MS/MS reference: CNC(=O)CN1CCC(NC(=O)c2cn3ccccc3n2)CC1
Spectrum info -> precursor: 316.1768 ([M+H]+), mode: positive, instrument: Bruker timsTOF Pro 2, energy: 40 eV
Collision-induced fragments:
# m/z	RelativeIntensity	assignment
84.081	13	C5H10N+
96.081	64	C6H10N+
101.071	14	C4H9N2O+
144.056	13	C8H6N3+
145.040	100	C8H5N2O+
214.097	46	C12H12N3O+
Ion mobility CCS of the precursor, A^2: 177.5
